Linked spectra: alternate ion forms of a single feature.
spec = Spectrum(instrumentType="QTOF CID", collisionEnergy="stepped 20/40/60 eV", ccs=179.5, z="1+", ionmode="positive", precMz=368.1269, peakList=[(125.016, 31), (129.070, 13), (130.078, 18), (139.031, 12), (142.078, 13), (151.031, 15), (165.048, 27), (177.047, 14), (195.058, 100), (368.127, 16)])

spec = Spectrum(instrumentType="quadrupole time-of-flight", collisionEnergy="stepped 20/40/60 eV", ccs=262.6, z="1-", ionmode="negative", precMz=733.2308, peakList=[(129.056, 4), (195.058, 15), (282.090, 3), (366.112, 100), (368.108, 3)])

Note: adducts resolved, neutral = 367.1196 from 368.1269 as [M+H]+, 367.1190 from 733.2308 as [2M-H]-.
1. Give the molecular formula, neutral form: C18H22ClNO5
2. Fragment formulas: from the [2M-H]- precursor, 366.112 C18H21ClNO5-, 195.058 C11H12ClO-, 129.056 C6H9O3-
3. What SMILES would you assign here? O=C(O)CC1CN(C(=O)C2(c3cccc(Cl)c3)CCOCC2)CCO1
